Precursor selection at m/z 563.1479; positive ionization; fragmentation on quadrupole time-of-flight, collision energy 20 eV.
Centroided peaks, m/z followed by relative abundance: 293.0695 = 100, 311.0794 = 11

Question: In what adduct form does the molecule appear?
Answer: [2M+Na]+
Question: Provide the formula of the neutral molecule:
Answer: C15H11FN2O2
Question: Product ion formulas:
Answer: 293.0695 C15H11FN2NaO2+
